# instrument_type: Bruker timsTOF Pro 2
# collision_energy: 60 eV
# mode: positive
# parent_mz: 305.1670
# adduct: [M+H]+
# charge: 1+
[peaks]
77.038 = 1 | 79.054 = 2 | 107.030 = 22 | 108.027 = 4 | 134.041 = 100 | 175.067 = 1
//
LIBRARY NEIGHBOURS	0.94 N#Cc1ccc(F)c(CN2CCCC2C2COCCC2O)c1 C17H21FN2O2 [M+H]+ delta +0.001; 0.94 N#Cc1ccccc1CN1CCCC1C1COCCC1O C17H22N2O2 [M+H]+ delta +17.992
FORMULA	C17H21FN2O2
SMILES	N#Cc1cc(F)ccc1CN1CCCC1C1COCCC1O
